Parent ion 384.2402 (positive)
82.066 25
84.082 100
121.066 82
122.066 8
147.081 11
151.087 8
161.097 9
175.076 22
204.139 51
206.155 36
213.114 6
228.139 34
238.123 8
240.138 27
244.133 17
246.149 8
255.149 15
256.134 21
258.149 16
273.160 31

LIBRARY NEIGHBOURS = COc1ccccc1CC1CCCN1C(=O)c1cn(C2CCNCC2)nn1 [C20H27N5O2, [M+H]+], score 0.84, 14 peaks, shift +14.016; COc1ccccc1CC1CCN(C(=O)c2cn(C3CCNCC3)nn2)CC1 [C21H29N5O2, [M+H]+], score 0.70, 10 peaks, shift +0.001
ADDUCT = [M+H]+
NEUTRAL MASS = 383.2321
FORMULA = C21H29N5O2
RDBE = 10
SMILES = COc1ccc(CC2CCCCN2C(=O)c2cn(C3CCNCC3)nn2)cc1
INSTRUMENT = Bruker timsTOF Pro 2
COLLISION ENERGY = 40 eV
CCS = 191.1
